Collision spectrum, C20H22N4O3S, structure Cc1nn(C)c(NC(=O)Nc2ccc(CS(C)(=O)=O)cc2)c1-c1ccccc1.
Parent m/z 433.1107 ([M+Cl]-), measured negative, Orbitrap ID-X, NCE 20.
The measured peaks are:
strong (>30%): 78.9854 [CH3O2S-] 210.0224 [C9H8NO3S-] 397.1341 [C20H21N4O3S-]
medium (5-30%): 186.1031 [C11H12N3-]
weak (<5%): 63.9620 [O2S-]
